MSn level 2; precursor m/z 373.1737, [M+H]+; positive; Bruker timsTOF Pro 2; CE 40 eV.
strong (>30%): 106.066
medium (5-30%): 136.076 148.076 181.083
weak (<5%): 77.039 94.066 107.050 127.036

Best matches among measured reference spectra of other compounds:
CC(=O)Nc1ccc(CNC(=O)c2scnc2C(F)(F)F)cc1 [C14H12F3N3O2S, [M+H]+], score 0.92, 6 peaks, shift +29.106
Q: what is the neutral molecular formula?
C21H22F2N2O2
What's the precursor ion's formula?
C21H23F2N2O2+
Main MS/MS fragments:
181.083 C11H11F2+; 127.036 C7H5F2+; 94.066 C6H8N+
Functional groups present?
amide, benzene ring, aryl fluoride
In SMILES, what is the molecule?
CC(=O)Nc1ccc(CNC(=O)C2(c3cc(F)cc(F)c3)CCCC2)cc1
